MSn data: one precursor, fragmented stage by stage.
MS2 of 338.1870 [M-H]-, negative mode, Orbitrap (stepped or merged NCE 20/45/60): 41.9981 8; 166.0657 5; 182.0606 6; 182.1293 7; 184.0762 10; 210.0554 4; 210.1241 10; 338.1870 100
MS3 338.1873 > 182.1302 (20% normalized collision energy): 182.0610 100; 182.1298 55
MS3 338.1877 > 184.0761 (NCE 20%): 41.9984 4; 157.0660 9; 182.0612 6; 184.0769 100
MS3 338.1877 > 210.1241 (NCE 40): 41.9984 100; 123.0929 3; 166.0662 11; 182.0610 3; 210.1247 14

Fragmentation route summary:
C20H24N3O2- -(C11H8O)-> C9H16N3O-
C20H24N3O2- -(C8H14N2O)-> C12H10NO-
C20H24N3O2- -(C10H8)-> C10H16N3O2-
{"formula": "C20H25N3O2", "smiles": "CN1CCC(CNC(=O)CNC(=O)c2ccc3ccccc3c2)CC1"}
